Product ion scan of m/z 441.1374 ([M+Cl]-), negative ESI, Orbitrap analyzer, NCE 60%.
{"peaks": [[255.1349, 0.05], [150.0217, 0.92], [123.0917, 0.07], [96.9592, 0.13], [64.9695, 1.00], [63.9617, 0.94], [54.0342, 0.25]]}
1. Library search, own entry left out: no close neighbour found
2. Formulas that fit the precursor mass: C19H26N4O4S (+1.3 ppm), C16H33ClFO6P (-1.8 ppm), C22H25F3N2S (-2.6 ppm), C16H24F6N2O3 (-2.7 ppm), C17H28F5O3P (-4.0 ppm); 73 CHNOPSFCl formulas within 5 ppm
3. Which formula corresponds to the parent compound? C19H26N4O4S
4. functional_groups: amide, sulfonamide, benzene ring, morpholine, pyrazole
5. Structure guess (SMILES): CCCc1cc(C(=O)Nc2ccc(CS(=O)(=O)N3CCOCC3)cc2)n(C)n1
